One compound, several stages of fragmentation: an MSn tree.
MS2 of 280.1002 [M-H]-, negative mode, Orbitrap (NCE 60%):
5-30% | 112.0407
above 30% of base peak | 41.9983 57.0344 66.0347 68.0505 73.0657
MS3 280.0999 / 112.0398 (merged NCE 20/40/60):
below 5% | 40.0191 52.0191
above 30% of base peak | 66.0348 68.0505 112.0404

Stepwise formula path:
C11H16F2NO5-, minus C6H10F2O3 gives C5H6NO2-
- Predicted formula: C11H17F2NO5
- Inferred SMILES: CC(C)(C)OC(=O)N1CC(OC(F)F)CC1C(=O)O
